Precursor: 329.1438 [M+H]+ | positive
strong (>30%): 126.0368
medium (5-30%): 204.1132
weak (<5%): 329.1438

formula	C17H20N4OS
fragments	204.1132 C11H14N3O+, 126.0368 C6H8NS+
smiles	Cc1nc(C)c(CN2CCN(c3nc4ccccc4o3)CC2)s1
instrument	Orbitrap ID-X
collision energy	NCE 20
